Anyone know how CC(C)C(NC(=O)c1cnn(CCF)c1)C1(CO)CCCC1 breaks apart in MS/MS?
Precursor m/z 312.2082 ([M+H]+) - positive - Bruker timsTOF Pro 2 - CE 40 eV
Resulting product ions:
m/z        Intensität Zuordnung
67.0545    3          C5H7+
69.0701    2          C5H9+
79.0548    6
81.0703    29         C6H9+
95.0247    18
95.0864    26         C7H11+
115.0675   9          C5H8FN2+
137.1340   2          C10H17+
141.0469   100        C6H6FN2O+
158.0732   26         C6H9FN3O+
CCS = 176.4
